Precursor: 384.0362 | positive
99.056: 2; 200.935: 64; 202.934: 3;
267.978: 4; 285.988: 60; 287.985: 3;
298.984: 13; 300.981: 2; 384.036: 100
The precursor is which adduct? [M+H]+. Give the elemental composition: C15H15BrFN3O3. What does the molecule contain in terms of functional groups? amide; alcohol; benzene ring; pyrrolidine; aryl fluoride; aryl bromide. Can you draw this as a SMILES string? CCc1nnc(C2CC(O)CN2C(=O)c2cc(F)cc(Br)c2)o1. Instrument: Bruker timsTOF Pro 2. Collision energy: 20 eV. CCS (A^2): 180.2.
